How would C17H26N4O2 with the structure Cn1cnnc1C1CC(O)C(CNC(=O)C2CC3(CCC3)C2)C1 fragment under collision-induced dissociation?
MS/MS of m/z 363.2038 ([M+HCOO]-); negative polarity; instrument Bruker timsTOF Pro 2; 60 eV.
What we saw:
large [>30%]: 138.0934 | medium [5-30%]: 132.0578 | small [<5%]: 107.0473; 133.0673; 148.0899
Ion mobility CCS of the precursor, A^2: 190.5
